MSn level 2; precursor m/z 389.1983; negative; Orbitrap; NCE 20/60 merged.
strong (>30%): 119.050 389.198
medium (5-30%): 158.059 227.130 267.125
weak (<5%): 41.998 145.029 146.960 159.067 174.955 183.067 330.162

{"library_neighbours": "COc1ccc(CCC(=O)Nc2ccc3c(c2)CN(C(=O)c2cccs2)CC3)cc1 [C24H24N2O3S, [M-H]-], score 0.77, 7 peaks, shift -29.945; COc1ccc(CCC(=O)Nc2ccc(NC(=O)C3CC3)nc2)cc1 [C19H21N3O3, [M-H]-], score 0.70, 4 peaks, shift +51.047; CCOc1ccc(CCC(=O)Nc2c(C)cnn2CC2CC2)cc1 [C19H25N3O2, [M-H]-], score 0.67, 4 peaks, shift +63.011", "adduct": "[M-H]-", "formula": "C23H26N4O2", "precursor_ion": "C23H25N4O2-", "fragments": "267.125 C15H15N4O-; 227.130 C13H15N4-; 119.050 C8H7O-", "diagnostic_ions": "41.998 = cyanate", "name": "3-(4-METHOXYPHENYL)-N-[4-(PIPERIDIN-1-YL)QUINAZOLIN-6-YL]PROPANAMIDE", "smiles": "COc1ccc(CCC(=O)Nc2ccc3ncnc(N4CCCCC4)c3c2)cc1"}
